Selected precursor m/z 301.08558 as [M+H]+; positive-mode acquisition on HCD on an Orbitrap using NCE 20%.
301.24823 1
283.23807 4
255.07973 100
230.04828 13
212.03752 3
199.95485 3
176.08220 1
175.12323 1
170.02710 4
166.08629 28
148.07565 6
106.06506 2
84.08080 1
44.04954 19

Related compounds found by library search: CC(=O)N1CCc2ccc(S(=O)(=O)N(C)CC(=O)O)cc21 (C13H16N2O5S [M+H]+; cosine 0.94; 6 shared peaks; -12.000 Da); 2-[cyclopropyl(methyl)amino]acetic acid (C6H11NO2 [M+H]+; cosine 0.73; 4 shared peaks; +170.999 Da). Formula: C12H16N2O5S. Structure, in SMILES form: CC(=O)Nc1ccc(C)c(S(=O)(=O)N(C)CC(=O)O)c1.
